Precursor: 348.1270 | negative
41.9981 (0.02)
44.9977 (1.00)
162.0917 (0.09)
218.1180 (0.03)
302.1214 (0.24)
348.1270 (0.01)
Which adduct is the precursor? [M+HCOO]-. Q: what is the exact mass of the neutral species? 303.1293. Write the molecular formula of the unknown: C17H21NO2S. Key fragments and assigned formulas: 302.1214 C17H20NO2S-; 162.0917 C10H12NO-. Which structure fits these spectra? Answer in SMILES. CCC(C(=O)NCCC(O)c1cccs1)c1ccccc1. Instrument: Orbitrap ID-X. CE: 15% (normalized).
